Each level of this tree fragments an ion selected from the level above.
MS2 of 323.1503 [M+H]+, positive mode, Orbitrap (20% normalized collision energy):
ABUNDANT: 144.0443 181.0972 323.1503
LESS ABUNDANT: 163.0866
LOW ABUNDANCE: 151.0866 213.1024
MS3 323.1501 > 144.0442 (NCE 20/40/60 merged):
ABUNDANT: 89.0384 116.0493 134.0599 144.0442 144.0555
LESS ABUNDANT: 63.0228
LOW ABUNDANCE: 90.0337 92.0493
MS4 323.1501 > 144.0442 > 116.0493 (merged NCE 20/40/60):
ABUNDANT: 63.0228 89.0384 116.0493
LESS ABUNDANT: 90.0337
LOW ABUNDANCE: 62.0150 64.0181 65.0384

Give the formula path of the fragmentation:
C18H19N4O2+ -(C9H13N3O)-> C9H6NO+ -(CO)-> C8H6N+
formula: C18H18N4O2
smiles: C(C1CN(C(=O)c2ccc3cc[nH]c3c2)C1)n1nc(C)ccc1=O
name: 2-{[1-(1H-indole-6-carbonyl)azetidin-3-yl]methyl}-6-methyl-2,3-dihydropyridazin-3-one
